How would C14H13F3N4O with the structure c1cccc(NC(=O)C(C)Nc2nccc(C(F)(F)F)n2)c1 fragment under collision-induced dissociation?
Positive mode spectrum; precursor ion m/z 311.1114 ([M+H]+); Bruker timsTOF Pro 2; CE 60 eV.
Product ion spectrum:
- above 30% of base peak: 102.0158,129.0271,144.0374,169.0457,190.0599
- 5-30%: 67.0288,93.0445,94.0408,117.0269,119.0488,123.0361,128.0322,143.0420,147.0173,150.0464,163.0490,164.0447
- below 5%: 79.0292,148.0367,148.0410
CCS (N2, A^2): 167.6
